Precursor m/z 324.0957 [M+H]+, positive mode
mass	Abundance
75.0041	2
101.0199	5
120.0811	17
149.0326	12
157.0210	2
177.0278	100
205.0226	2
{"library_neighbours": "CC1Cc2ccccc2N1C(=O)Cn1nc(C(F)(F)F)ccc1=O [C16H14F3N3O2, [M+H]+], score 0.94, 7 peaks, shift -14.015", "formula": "C15H12F3N3O2", "fragments": "177.0278 C6H4F3N2O+, 149.0326 C5H4F3N2+, 120.0811 C8H10N+", "groups": "amide; benzene ring; trifluoromethyl", "smiles": "O=C(Cn1nc(C(F)(F)F)ccc1=O)N1CCc2ccccc21", "instrument": "Bruker timsTOF Pro 2", "collision_energy": "40 eV", "ccs": "167.2"}
